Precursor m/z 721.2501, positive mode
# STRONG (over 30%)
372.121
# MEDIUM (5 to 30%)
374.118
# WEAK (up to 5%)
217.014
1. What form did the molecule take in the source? [2M+Na]+
2. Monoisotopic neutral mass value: 349.1306
3. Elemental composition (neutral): C16H20ClN5O2
4. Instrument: Bruker timsTOF Pro 2
5. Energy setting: stepped 20/40/60 eV
6. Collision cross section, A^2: 267.8
